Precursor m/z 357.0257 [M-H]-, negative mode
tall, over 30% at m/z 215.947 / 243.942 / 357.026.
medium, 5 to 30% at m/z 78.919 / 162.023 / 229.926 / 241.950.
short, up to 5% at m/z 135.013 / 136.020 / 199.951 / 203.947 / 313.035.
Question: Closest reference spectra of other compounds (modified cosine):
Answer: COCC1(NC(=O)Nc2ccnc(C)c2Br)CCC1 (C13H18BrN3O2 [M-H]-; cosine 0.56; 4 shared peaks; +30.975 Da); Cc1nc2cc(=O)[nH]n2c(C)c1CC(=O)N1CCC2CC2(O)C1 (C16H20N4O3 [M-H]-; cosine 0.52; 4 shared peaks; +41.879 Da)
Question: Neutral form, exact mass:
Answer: 358.0328
Question: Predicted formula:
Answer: C14H16BrFN2O3
Question: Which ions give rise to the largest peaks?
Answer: 313.035 C13H15BrFN2O-; 243.942 C8H4BrFNO2-; 241.950 C8H4BrFN2O-; 229.926 C7H2BrFNO2-; 215.947 C7H4BrFNO-; 199.951 C7H4BrFN-; 162.023 C8H3FN2O-; 78.919 Br-
Question: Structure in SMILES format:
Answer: CC(C)C(C)NC(=O)Cn1c(=O)oc2cc(Br)c(F)cc21
Question: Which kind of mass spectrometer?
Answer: Bruker timsTOF Pro 2
Question: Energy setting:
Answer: stepped 20/40/60 eV
Question: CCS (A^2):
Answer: 181.8
